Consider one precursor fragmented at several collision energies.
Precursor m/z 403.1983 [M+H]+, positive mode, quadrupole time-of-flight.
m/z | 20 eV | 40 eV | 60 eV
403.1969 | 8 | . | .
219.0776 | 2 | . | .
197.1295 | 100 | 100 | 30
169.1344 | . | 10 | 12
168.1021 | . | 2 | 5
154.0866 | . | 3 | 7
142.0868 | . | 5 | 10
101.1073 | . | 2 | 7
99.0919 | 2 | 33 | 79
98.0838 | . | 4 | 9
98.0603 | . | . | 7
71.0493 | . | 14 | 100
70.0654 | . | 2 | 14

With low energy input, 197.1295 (C10H17N2O2+) is the prominent product ion; with high energy input, 71.0493 (C4H7O+) is.
Annotate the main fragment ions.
197.1295 C10H17N2O2+; 169.1344 C9H17N2O+; 99.0919 C5H11N2+; 71.0493 C4H7O+; 70.0654 C4H8N+
Suggest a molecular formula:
C20H26N4O5
Top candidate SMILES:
COc1ccc(OCc2noc(CN3CCN(C(=O)C4CCCO4)CC3)n2)cc1
